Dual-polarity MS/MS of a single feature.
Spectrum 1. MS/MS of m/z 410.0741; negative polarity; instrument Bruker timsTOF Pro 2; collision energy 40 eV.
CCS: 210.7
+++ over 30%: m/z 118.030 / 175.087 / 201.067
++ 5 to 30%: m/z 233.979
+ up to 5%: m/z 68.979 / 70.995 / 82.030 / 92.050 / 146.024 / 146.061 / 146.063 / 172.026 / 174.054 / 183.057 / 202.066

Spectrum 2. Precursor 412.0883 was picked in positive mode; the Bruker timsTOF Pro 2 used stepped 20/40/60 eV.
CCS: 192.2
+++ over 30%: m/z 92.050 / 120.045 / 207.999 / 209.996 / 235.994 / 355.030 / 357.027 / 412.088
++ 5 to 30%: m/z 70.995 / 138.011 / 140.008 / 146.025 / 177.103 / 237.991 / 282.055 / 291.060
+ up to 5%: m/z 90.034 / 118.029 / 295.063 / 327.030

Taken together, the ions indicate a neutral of 411.0814 from 410.0741 as [M-H]-, 411.0810 from 412.0883 as [M+H]+.
formula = C21H18ClN3O2S
fragments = from the [M+H]+ precursor, 355.030 C18H12ClN2O2S+, 235.994 C11H7ClNOS+, 207.999 C10H7ClNS+, 120.045 C7H6NO+, 92.050 C6H6N+
name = 3-{2-[2-(2-chlorophenyl)-1,3-thiazol-4-yl]acetamido}-N-cyclopropylbenzamide
smiles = O=C(Cc1csc(-c2ccccc2Cl)n1)Nc1cccc(C(=O)NC2CC2)c1
